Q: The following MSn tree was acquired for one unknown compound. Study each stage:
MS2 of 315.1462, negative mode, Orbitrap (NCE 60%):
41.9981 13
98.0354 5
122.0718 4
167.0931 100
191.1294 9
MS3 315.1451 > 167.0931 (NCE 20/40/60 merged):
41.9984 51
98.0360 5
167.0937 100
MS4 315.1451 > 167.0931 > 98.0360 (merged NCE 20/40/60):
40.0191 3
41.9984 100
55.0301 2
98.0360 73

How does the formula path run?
C16H19N4O3- -(C9H8O2)-> C7H11N4O- -(C4H7N)-> C3H4N3O-
- PRECURSOR_TYPE: [M-H]-
- Molecular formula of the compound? C16H20N4O3
- Resolved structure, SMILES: c1(O)cc(CC(=O)N2CCCC(c3n[nH]c(=O)[nH]3)C2)ccc1C
